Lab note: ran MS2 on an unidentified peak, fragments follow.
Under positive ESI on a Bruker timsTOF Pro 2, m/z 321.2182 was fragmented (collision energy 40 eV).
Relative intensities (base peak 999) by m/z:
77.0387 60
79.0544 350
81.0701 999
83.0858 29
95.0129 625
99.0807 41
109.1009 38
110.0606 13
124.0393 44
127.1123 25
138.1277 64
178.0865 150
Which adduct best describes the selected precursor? [M+H]+. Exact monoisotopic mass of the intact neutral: 320.2100. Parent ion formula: C18H29N2O3+. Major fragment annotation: 178.0865 C10H12NO2+, 138.1277 C9H16N+, 124.0393 C6H6NO2+, 99.0807 C6H11O+, 95.0129 C5H3O2+, 81.0701 C6H9+, 79.0544 C6H7+, 77.0387 C6H5+. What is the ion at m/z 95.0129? C5H3O2+. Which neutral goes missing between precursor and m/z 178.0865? C8H17NO. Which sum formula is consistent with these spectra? C18H28N2O3. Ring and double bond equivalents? 6. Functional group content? amide; secondary amine; piperidine; furan. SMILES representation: C1(OCC)CC(NC2CCN(C(=O)c3ccoc3)CC2)C1(C)C.
